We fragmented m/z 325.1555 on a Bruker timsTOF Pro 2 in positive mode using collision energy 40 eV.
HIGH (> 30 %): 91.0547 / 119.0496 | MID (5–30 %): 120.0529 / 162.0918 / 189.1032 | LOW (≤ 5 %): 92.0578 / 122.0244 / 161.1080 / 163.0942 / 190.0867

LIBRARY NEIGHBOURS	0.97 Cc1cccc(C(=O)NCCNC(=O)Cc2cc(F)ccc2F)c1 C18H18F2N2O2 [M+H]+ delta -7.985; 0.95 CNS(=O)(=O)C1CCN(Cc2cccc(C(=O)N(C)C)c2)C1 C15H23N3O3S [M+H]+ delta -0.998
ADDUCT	[M+H]+
NEUTRAL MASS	324.1474
FORMULA	C19H20N2O3
FRAGMENTS	189.1032 C11H13N2O+, 162.0918 C10H12NO+, 119.0496 C8H7O+, 91.0547 C7H7+
GROUPS	amide; benzene ring
SMILES	Cc1cccc(C(=O)NCCNC(=O)C2COc3ccccc32)c1
NAME	N-{2-[(2,3-dihydro-1-benzofuran-3-yl)formamido]ethyl}-3-methylbenzamide
